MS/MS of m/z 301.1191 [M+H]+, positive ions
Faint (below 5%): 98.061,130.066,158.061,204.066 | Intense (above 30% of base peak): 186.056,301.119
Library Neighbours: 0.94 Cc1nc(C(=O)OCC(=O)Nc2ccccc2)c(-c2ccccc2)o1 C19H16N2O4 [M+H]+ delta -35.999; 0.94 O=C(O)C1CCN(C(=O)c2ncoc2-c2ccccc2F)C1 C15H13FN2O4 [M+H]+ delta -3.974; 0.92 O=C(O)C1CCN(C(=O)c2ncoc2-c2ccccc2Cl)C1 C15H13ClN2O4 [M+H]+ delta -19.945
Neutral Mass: 300.1110
Formula: C16H16N2O4
Fragments: 186.056 C11H8NO2+; 158.061 C10H8NO+
Smiles: Cc1ccc(-c2ocnc2C(=O)N2CCC(C(=O)O)C2)cc1
Name: 1-[5-(4-methylphenyl)-1,3-oxazole-4-carbonyl]pyrrolidine-3-carboxylic acid
Instrument: Bruker timsTOF Pro 2
Collision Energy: 20 eV
Ccs: 166.4
